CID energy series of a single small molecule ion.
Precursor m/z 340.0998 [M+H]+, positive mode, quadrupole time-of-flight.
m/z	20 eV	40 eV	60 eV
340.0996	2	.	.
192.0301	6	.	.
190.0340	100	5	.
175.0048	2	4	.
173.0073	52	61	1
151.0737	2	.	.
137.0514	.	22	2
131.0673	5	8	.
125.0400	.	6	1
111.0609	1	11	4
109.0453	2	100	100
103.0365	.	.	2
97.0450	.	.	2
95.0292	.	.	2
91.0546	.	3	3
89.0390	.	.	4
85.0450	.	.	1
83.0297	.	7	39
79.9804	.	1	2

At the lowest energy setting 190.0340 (C7H9FNO2S+) is the base peak; at the highest, 109.0453 (C7H6F+) is.
Fragments: 190.0340 C7H9FNO2S+; 173.0073 C7H6FO2S+; 137.0514 C4H11NO2S+; 111.0609 C7H8F+; 109.0453 C7H6F+; 83.0297 C5H4F+
Formula: C14H17F4NO2S
Smiles: Cc1ccc(F)c(S(=O)(=O)NC2CCCCC2C(F)(F)F)c1
